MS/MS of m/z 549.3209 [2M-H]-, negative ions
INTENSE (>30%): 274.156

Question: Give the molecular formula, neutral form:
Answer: C15H21N3O2
Question: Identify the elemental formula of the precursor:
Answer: C30H41N6O4-
Question: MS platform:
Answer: Bruker timsTOF Pro 2
Question: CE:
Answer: 20 eV
Question: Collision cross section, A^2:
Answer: 231.4
